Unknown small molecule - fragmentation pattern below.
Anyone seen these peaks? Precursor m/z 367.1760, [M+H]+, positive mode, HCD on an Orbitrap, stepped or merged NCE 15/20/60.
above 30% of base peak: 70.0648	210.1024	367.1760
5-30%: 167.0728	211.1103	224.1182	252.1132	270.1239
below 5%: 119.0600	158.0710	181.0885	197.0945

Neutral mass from [M+H]+: 367.1760 - 1.0073 = 366.1687 Da.
Within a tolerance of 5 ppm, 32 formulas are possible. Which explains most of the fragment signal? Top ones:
C10H20F2N10O3 -0.2 ppm, 98%
C20H22N4O3 -1.3 ppm, 100%
C14H23N8O2P +1.5 ppm, 100%
C11H24FN8O3P -1.6 ppm, 98%
Tie-break: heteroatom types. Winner C20H22N4O3 (-1.3 ppm, RDBE 12); runner-up C14H23N8O2P needs more element kinds.
Explained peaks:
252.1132 C15H14N3O+, loss of C5H9NO2
224.1182 C14H14N3+, loss of C6H9NO3
211.1103 C13H13N3+, loss of C7H10NO3
210.1024 C13H12N3+, loss of C7H11NO3
197.0945 C12H11N3+, loss of C8H12NO3
70.0648 C4H8N+, loss of C16H15N3O3; pyrrolinium (proline/pyrrolidine immonium)
Product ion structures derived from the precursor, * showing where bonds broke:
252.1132 *C(=O)CCc1c(C)nc2c3ccccc3nn2c1C
224.1182 *CCc1c(C)nc2c3ccccc3nn2c1C
211.1103 *Cc1c(C)nc2c3ccccc3nn2c1C
210.1024 *Cc1c(C)nc2c3ccccc3nn2c1C
The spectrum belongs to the C20H22N4O3 compound Cc1nc2c3ccccc3nn2c(C)c1CCC(=O)N1CCCC1C(=O)O.
